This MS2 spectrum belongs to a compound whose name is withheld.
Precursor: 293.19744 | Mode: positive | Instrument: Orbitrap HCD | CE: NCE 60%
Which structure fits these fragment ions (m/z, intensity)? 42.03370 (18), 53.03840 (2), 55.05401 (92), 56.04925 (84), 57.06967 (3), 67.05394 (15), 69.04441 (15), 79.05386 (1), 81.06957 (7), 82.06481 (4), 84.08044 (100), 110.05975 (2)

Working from [M+H]+: M = 293.19744 - 1.0073 = 292.1902 Da.
Elemental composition C15H24N4O2 (+0.8 ppm, RDBE 6), picked from 6 formulas within 5 ppm.
Fragment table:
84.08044 C5H10N+, loss of C10H15N3O2; tetrahydropyridinium (piperidine type)
81.06957 C6H9+, loss of C9H16N4O2
69.04441 C3H5N2+, loss of C12H20N2O2
67.05394 C5H7+, loss of C10H18N4O2
56.04925 C3H6N+, loss of C12H19N3O2
55.05401 C4H7+, loss of C11H18N4O2
42.03370 C2H4N+, loss of C13H21N3O2
Substructures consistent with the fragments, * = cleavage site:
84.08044 *C1CCN(*)CC1
81.06957 *C1CCC(*)CC1
69.04441 *n1ccnc1
Answer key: 4-(1H-imidazol-1-yl)-N-[(1r,4r)-4-hydroxycyclohexyl]piperidine-1-carboxamide (C15H24N4O2); SMILES O=C(NC1CCC(O)CC1)N1CCC(n2ccnc2)CC1
